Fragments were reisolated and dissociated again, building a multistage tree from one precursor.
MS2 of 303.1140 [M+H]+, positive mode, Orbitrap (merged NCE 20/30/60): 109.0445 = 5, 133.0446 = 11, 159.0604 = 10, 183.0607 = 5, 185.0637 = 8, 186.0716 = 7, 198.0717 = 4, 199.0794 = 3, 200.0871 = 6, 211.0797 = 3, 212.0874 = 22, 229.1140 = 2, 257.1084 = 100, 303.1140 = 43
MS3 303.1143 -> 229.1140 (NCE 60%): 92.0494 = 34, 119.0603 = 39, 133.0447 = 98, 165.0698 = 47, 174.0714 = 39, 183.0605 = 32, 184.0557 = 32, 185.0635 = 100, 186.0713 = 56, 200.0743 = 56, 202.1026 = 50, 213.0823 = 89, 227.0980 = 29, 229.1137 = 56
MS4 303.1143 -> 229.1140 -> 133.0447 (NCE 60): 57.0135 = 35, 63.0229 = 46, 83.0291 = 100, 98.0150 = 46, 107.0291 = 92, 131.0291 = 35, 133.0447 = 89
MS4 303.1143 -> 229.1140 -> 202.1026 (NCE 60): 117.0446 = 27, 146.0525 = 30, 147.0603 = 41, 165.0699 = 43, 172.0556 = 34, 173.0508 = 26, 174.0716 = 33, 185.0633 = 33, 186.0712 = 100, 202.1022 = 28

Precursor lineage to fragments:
C16H16FN2O3+ -(C2H2O3)-> C14H14FN2+ -(C5H8N2)-> C9H6F+
C16H16FN2O3+ -(C2H2O3)-> C14H14FN2+ -(CHN)-> C13H13FN+
Formula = C16H15FN2O3
Smiles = O=C(NCCCc1cccc(F)c1)c1ccnc(C(=O)O)c1
